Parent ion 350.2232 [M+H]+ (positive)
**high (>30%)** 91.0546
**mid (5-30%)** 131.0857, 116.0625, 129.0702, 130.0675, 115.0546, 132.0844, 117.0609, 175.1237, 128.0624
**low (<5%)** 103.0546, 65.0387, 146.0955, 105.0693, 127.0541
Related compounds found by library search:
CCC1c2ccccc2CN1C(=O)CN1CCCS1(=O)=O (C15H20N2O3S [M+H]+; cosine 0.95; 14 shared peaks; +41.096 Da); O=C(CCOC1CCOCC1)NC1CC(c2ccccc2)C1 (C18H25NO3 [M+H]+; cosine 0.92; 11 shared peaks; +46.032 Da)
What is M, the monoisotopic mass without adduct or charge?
349.2154
Possible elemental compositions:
C9H26F3N9O2 (-0.7 ppm), C22H27N3O (+1.5 ppm), C20H32NO2P (-3.3 ppm), C14H31N5O3S (+3.3 ppm), C11H27N9O4 (-7.7 ppm); 20 CHNOPSFCl formulas within 10 ppm
What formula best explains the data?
C22H27N3O
What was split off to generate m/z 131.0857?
C12H17N3O
Which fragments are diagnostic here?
91.0546 = benzyl/tropylium
Notes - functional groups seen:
amide; tertiary amine; benzene ring; pyridine; pyrrolidine
Propose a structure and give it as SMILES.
N1(CC(=O)NC(c2ccccc2)C2CC2)CCC(Cc2ccncc2)C1
Instrument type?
Bruker timsTOF Pro 2
Energy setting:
60 eV
CCS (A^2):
180.6
